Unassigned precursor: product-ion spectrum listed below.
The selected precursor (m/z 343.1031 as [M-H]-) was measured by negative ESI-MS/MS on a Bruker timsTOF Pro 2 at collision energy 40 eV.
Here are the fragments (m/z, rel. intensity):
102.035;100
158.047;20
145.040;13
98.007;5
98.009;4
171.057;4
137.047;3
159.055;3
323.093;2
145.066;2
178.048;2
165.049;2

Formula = C17H17FN4OS
Smiles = N#Cc1ccc(C(=O)NCC2CC(F)CN2Cc2nccs2)cc1
Name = 4-cyano-N-{[(2S,4S)-4-fluoro-1-[(1,3-thiazol-2-yl)methyl]pyrrolidin-2-yl]methyl}benzamide
